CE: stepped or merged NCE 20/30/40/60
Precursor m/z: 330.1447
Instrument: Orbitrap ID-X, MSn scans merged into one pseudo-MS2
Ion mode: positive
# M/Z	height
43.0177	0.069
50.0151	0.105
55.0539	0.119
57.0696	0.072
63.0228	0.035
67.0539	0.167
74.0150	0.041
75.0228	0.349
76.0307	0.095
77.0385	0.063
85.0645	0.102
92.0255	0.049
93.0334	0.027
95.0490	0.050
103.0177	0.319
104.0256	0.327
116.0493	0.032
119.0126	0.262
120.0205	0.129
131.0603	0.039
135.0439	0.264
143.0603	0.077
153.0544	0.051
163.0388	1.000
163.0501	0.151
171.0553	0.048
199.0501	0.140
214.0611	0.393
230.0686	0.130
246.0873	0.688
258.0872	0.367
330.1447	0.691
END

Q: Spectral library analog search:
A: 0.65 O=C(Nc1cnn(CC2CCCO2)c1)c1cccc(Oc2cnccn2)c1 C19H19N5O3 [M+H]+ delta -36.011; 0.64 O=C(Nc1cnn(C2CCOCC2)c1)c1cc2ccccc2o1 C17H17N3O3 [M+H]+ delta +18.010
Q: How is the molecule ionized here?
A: [M+H]+
Q: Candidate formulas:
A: C17H19N3O4 (-0.4 ppm), C17H25ClFNS (-1.8 ppm), C12H19F4N3O3 (+3.6 ppm), C14H20FN3O5 (-3.9 ppm), C10H16F5N7 (-4.0 ppm); 24 CHNOPSFCl formulas within 5 ppm
Q: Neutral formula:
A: C17H19N3O4
Q: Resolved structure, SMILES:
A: COC(=O)c1ccc(C(=O)Nc2cnn(C3CCOCC3)c2)cc1
